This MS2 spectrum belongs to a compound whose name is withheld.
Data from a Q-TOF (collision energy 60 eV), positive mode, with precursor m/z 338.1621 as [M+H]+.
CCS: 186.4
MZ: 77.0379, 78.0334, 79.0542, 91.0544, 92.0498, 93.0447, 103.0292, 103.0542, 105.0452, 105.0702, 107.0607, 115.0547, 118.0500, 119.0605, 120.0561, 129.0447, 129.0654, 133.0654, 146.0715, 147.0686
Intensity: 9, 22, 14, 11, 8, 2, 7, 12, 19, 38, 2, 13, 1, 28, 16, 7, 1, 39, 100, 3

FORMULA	C18H19N5O2
SMILES	c1cccc2c1C(NC(=O)NCCNc1ncccc1C#N)C(O)C2
